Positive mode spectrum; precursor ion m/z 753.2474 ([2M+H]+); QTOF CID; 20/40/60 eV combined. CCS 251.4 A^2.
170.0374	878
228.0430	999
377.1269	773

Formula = C19H21ClN2O4
Fragments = 377.1269 C19H22ClN2O4+; 228.0430 C10H11ClNO3+; 170.0374 C8H9ClNO+
Smiles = COc1cc(CNC2COc3ccccc3C2)cc(Cl)c1OCC(N)=O
